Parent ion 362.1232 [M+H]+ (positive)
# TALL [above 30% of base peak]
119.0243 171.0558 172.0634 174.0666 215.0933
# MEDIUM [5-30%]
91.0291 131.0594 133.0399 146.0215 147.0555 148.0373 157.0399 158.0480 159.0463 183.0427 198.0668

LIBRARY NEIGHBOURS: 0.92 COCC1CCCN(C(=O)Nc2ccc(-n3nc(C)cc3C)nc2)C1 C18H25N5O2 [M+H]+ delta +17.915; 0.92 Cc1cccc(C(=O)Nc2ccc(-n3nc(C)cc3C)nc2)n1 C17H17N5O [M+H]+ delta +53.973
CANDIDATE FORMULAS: C12H26ClFN3O2PS (+0.9 ppm), C17H14F3N5O (+2.4 ppm), C12H23ClF2N3O3P (+7.1 ppm); 87 CHNOPSFCl formulas within 10 ppm
FORMULA: C17H14F3N5O
RDBE: 12
GROUPS: amide; pyridine; pyrazole; trifluoromethyl
SMILES: Cc1cc(C)n(-c2ccc(NC(=O)c3ccc(C(F)(F)F)cn3)cn2)n1
NAME: N-[6-(3,5-dimethyl-1H-pyrazol-1-yl)pyridin-3-yl]-5-(trifluoromethyl)pyridine-2-carboxamide
INSTRUMENT: Bruker timsTOF Pro 2
COLLISION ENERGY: 60 eV
CCS: 185.9
